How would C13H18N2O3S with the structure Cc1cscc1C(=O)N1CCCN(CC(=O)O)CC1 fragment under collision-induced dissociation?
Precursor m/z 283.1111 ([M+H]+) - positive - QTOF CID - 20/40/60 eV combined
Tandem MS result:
strong (>30%): 125.006 [C6H5OS+]
medium (5-30%): 97.011 [C5H5S+] 182.064 [C9H12NOS+] 283.111 [C13H19N2O3S+]
weak (<5%): 113.108 [C6H13N2+]
